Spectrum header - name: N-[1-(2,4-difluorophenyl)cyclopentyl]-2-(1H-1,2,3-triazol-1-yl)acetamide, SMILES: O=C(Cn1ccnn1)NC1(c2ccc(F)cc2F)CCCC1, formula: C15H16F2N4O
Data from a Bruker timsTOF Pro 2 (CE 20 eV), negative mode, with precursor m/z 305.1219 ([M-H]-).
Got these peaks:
High: 107.0366 [C4H3N4-] 177.0725
Mid: 79.0305 285.1163 [C15H14FN4O-]
CCS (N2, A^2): 167.2
